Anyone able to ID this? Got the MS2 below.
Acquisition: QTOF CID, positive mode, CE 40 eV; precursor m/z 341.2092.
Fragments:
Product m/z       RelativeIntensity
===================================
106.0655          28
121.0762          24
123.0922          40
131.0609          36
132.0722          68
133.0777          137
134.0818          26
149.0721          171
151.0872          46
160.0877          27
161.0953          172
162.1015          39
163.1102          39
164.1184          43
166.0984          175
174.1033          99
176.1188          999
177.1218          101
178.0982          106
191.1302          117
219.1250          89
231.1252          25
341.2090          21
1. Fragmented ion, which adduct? [M+H]+
2. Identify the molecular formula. C18H24N6O
3. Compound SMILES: CCc1nnc(C)cc1C(=O)N1CCCC1c1ccc(N(C)C)nn1
